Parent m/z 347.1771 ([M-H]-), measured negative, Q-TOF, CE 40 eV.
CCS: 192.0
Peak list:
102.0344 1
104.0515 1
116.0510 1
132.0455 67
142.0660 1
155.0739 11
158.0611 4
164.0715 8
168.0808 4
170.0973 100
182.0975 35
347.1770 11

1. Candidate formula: C22H24N2O2
2. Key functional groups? amide; methoxy; benzene ring; indole; piperidine
3. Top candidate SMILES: COCc1ccccc1C(=O)N1CCC(c2cc3ccccc3[nH]2)CC1
